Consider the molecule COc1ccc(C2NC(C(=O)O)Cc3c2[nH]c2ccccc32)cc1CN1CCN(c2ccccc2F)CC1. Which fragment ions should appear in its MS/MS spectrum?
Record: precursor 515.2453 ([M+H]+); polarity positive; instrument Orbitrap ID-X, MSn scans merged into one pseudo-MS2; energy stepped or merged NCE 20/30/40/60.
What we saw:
ms2 = [
    (291.1495,36),
    (264.1385,60),
    (262.1227,63),
    (247.0993,35),
    (232.0759,23),
    (231.1045,33),
    (230.0967,20),
    (204.0809,67),
    (176.0622,24),
    (169.0761,100),
    (142.0652,28),
    (115.0542,44)
]
